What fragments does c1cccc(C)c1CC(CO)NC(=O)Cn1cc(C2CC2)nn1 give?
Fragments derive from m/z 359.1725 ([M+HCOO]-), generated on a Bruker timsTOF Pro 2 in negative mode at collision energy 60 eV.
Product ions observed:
MEDIUM [5-30%]: 84.010 [C3H2NO2-] 94.029 [C5H4NO-] 105.070 [C8H9-] 109.039 137.072
TALL [30-100%]: 108.057 [C5H6N3-]
CCS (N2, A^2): 189.7
